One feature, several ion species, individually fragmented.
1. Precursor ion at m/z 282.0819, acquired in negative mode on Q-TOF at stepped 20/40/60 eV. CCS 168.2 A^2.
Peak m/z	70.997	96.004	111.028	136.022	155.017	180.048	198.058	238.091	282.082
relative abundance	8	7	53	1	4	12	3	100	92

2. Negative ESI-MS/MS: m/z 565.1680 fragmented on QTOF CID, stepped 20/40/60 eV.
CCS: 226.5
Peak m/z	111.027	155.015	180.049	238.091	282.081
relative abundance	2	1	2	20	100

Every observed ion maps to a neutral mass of 283.0892 from 282.0819 as [M-H]-; 283.0876 from 565.1680 as [2M-H]-.
formula: C13H17NO4S
fragments: from the [2M-H]- precursor, 282.081 C13H16NO4S-, 238.091 C12H16NO2S-
smiles: C1CN(C(=O)c2csc(C)c2C)C(CC(=O)O)CO1
